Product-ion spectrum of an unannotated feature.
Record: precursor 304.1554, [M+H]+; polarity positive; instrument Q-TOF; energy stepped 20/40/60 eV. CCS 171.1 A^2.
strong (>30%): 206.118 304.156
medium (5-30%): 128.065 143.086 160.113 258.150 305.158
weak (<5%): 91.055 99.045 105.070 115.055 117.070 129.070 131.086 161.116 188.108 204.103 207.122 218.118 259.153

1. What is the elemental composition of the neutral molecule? C17H21NO4
2. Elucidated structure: O=C(C1CCOC1)N1CCC(C(=O)O)(c2ccccc2)CC1
